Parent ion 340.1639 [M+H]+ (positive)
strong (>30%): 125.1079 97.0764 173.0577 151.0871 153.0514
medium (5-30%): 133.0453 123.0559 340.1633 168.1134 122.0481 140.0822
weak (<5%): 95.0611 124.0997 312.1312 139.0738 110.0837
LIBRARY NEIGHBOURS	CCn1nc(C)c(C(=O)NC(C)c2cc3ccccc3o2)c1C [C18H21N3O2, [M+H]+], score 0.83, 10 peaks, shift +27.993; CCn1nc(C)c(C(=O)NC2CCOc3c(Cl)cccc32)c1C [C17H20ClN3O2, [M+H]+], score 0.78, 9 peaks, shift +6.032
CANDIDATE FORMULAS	C17H20F3N3O (+2.3 ppm), C7H21F4N9S (-3.1 ppm), C9H22ClN9O3 (+9.5 ppm); 42 CHNOPSFCl formulas within 10 ppm
FORMULA	C17H20F3N3O
FRAGMENTS	173.0577 C9H8F3+, 125.1079 C7H13N2+, 97.0764 C5H9N2+
SMILES	CCn1nc(C)c(C(=O)NC(C)c2ccc(C(F)(F)F)cc2)c1C
INSTRUMENT	Bruker timsTOF Pro 2
COLLISION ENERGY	40 eV
CCS	185.9
